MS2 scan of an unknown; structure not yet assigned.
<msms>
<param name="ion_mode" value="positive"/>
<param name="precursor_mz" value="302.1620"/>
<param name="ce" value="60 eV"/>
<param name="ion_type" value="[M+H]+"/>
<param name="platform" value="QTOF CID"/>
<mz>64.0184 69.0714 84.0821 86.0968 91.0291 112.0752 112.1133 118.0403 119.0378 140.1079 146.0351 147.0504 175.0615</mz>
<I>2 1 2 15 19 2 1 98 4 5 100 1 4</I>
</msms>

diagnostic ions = 84.0821 = tetrahydropyridinium (piperidine type)
formula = C15H19N5O2
rdbe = 9
groups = amide, pyridine, piperidine, pyrazole
smiles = O=C(NCCC(=O)N1CCCCC1)c1cnc2[nH]ncc2c1
